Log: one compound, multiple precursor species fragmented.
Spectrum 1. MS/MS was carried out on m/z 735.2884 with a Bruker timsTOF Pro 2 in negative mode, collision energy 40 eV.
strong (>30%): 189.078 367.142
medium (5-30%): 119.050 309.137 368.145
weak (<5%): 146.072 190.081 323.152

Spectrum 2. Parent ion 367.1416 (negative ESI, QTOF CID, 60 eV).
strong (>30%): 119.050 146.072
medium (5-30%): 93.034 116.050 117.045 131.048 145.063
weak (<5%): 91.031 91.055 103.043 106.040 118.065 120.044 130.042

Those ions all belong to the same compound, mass 368.1478 from 735.2884 as [2M-H]-; 368.1489 from 367.1416 as [M-H]-.
- Write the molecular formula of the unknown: C19H20N4O4
- Annotated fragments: from the [2M-H]- precursor, 367.142 C19H19N4O4-; 309.137 C17H17N4O2-; 189.078 C9H9N4O-; 119.050 C8H7O-
- What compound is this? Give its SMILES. Cc1cc2ncc(C(=O)NC(C)c3ccc(OCC(=O)O)cc3)c(C)n2n1
